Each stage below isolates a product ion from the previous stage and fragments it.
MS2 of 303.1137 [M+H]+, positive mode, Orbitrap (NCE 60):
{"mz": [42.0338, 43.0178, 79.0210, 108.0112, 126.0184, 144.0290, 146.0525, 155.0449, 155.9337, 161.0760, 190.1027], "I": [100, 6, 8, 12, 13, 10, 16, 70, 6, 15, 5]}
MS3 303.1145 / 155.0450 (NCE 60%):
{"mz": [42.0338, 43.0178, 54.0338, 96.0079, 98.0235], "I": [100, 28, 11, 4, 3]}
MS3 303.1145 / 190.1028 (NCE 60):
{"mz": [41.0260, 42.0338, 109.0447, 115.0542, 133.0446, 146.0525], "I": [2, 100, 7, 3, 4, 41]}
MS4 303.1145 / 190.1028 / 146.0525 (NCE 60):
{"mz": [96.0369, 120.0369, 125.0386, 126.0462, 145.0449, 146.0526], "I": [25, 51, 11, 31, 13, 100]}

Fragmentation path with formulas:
C16H16FN2O3+, minus C10H9F gives C6H7N2O3+
C16H16FN2O3+, minus C4H3NO3 gives C12H13FN+, minus C2H6N gives C10H7F+
Q: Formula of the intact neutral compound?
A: C16H15FN2O3
Q: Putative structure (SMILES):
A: O=C(O)c1coc(CN2CC=C(c3ccc(F)cc3)CC2)n1
